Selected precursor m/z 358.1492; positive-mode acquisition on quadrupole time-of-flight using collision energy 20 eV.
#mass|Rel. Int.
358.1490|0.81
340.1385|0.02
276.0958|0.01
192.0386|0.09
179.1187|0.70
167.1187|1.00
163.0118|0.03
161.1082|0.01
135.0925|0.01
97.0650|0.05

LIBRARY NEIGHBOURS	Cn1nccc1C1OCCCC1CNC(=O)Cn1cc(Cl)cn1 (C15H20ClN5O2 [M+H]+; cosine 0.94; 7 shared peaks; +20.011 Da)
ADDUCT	[M+H]+
CANDIDATE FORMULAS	C10H24FN7O2S2 (+0.6 ppm), C15H18F3N5O2 (+1.9 ppm), C9H21ClFN9O3 (-5.8 ppm), C14H26Cl2FN3O2 (+9.3 ppm); 65 CHNOPSFCl formulas within 10 ppm
FORMULA	C15H18F3N5O2
SMILES	[nH]1nc(C(F)(F)F)cc1C(=O)NCC1CCCOC1c1ccnn1C
